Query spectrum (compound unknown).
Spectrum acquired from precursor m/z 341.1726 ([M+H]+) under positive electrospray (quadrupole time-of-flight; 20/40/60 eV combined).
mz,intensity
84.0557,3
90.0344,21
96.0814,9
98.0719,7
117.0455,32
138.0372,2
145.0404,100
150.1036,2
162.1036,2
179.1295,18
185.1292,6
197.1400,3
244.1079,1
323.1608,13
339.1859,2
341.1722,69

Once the [M+H]+ adduct is accounted for, M = 341.1726 - 1.0073 = 340.1653 Da.
49 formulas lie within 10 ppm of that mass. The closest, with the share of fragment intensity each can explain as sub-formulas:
C17H20N6O2 +1.6 ppm, 98%
C14H21FN6O3 -1.7 ppm, 98%
C15H25N4O3P -3.2 ppm, 98%
C14H26F2N2O3S +6.2 ppm, 98%
C14H24N6O2S -8.3 ppm, 93%
Equal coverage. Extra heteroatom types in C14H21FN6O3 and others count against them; C17H20N6O2 stands (+1.6 ppm, RDBE 11).
Fragment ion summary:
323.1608 C17H19N6O+, loss of water (H2O)
197.1400 C9H17N4O+, loss of C8H4N2O
179.1295 C9H15N4+, loss of C8H6N2O2
145.0404 C8H5N2O+, loss of C9H16N4O
117.0455 C7H5N2+, loss of C10H16N4O2
98.0719 C4H8N3+, loss of C13H13N3O2
96.0814 C6H10N+, loss of C11H11N5O2
Suggested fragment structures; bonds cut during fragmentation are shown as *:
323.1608 *C1(Cc2nncn2C)CCCN(C(=O)c2cccc3cn[nH]c23)C1
197.1400 *N1CCCC(O)(Cc2nncn2C)C1
179.1295 *N1CCCC(*)(Cc2nncn2C)C1
145.0404 *C(=O)c1cccc2cn[nH]c12
Output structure Cn1cnnc1CC1(O)CCCN(C(=O)c2cccc3cn[nH]c23)C1, formula C17H20N6O2.
